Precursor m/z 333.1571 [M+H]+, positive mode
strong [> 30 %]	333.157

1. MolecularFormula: C17H16N8
2. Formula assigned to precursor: C17H17N8+
3. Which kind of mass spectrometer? Orbitrap ID-X
4. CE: 20% (normalized)
